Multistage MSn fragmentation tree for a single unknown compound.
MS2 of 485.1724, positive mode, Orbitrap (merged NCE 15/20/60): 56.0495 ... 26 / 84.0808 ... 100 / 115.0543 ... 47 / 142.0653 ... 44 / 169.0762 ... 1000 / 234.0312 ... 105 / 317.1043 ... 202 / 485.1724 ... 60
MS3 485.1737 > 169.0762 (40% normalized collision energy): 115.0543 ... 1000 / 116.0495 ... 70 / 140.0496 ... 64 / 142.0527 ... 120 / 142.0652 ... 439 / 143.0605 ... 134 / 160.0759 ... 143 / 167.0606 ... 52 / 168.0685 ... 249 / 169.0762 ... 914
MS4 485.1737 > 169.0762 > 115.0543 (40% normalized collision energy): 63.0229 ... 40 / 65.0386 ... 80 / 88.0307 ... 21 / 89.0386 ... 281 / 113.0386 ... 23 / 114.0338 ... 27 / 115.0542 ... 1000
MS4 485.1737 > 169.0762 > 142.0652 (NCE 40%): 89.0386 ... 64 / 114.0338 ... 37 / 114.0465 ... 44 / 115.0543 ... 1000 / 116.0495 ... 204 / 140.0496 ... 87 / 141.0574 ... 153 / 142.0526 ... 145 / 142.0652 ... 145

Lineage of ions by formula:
C24H24F3N6S+ -(C13H15F3N4S)-> C11H9N2+ -(C2H2N2)-> C9H7+
C24H24F3N6S+ -(C13H15F3N4S)-> C11H9N2+ -(CHN)-> C10H8N+
adduct: [M+H]+
formula: C24H23F3N6S
smiles: Cc1c(CN2CCC(Nc3ncnc4sc(CC(F)(F)F)cc34)CC2)ccc2[nH]c(C#N)cc12
